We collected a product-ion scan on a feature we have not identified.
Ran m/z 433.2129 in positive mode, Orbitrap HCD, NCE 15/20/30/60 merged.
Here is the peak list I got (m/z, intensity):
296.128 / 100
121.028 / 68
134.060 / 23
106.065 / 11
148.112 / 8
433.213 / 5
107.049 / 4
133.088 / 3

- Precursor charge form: [M+H]+
- Neutral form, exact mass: 432.2049
- Assignment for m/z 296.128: C18H18NO3+
- What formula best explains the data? C26H28N2O4
- Canonical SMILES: CCOc1ccccc1NC(=O)c1ccc(OCC(=O)Nc2ccccc2C(C)C)cc1
